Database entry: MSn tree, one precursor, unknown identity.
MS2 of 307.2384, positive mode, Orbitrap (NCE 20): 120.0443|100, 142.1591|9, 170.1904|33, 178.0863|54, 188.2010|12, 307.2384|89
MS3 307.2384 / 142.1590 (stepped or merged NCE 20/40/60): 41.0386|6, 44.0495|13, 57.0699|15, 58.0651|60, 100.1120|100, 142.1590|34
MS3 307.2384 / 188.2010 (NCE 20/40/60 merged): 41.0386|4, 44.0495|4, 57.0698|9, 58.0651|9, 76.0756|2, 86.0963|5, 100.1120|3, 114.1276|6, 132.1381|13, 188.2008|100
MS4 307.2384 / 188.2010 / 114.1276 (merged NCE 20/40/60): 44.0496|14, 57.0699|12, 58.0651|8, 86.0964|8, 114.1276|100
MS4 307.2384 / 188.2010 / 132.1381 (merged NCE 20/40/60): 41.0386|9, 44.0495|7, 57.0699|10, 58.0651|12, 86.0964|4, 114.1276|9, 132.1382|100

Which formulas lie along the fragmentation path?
C18H31N2O2+, minus C9H11NO2 gives C9H20N+
C18H31N2O2+, minus C7H5NO gives C11H26NO+, minus C4H10O gives C7H16N+
C18H31N2O2+, minus C7H5NO gives C11H26NO+, minus C4H8 gives C7H18NO+
adduct	[M+H]+
formula	C18H30N2O2
class	Benzoic acids and derivatives
smiles	CCCCN(CCCC)CCCOC(=O)c1ccc(N)cc1
name	butacaine
